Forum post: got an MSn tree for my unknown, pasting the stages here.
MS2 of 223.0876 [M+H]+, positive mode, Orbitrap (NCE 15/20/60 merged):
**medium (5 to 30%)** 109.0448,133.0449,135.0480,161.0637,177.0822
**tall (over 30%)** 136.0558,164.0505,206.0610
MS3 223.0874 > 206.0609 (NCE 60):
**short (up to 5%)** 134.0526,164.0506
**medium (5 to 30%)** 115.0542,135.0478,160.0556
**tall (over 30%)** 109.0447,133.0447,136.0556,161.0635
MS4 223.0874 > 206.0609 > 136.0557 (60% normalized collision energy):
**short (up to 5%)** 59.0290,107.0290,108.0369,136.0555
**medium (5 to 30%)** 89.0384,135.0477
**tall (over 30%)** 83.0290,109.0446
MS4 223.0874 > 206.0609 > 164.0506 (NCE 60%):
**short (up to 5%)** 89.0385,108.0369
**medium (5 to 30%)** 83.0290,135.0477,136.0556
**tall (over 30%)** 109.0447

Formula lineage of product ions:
C11H12FN2O2+ -(H3N)-> C11H9FNO2+ -(C3H2O2)-> C8H7FN+
C11H12FN2O2+ -(H3N)-> C11H9FNO2+ -(C2H2O)-> C9H7FNO+
Formula	C11H11FN2O2
Class	Indoles and derivatives
Smiles	NC(Cc1c[nH]c2cc(F)ccc12)C(=O)O
Name	6-Fluoro-DL-tryptophan
